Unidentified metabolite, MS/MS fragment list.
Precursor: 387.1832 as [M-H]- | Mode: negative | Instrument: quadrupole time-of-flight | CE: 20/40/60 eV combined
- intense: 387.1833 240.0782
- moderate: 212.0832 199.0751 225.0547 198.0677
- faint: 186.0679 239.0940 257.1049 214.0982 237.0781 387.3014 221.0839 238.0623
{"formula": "C23H24N4O2", "smiles": "Cc1nc(-c2ccncc2)[nH]c(=O)c1CCC(=O)NC1Cc2ccccc2C1C"}
